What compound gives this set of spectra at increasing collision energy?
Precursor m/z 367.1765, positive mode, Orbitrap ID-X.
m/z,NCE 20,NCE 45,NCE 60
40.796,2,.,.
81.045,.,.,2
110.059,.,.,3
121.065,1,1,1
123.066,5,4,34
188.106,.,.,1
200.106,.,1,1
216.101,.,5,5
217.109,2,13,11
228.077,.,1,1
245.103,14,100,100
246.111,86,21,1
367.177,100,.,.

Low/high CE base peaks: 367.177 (C20H23N4O3+) / 245.103 (C12H13N4O2+).
- Precursor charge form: [M+H]+
- Fragment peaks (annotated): 245.103 C12H13N4O2+; 217.109 C11H13N4O+; 123.066 C5H7N4+
- Top-ranked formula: C20H22N4O3
- Which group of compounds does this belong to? Phenol ethers / Anisoles
- Give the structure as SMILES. COc1ccc(COc2ccc(Cc3cnc(N)nc3N)cc2OC)cc1
